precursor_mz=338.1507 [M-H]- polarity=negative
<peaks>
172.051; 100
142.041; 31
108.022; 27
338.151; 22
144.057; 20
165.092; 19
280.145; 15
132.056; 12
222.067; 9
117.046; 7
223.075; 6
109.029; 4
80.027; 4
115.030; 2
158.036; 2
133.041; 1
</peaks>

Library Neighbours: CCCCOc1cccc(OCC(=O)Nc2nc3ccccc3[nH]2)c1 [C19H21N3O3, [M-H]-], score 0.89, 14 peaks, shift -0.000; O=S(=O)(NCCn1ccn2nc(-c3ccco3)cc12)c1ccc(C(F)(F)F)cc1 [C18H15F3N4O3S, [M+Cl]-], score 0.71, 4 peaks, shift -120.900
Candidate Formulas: C19H21N3O3 (-0.9 ppm), C13H22N7O2P (+2.1 ppm), C12H26FN5OS2 (+5.0 ppm); 22 CHNOPSFCl formulas within 5 ppm
Formula: C19H21N3O3
Fragments: 280.145 C17H18N3O-, 223.075 C13H9N3O-, 222.067 C13H8N3O-, 144.057 C8H6N3-, 142.041 C8H4N3-, 132.056 C7H6N3-, 117.046 C7H5N2-
Smiles: Cc1cc(-c2ccc(OCCC(C)C)cc2)nc2cc(C(=O)O)nn12
Instrument: Orbitrap ID-X, MSn scans merged into one pseudo-MS2
Collision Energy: stepped or merged NCE 20/30/40/60
